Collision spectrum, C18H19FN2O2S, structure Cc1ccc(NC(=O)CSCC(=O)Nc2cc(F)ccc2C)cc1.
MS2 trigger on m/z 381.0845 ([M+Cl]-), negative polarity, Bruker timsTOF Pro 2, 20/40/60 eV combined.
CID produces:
mzs = [345.109,311.121,220.043,204.047,196.024,178.071,178.066,178.035,163.045,144.048,144.044,124.058,106.066]
intensities = [100,35,2,3,29,4,3,28,34,4,2,37,3]
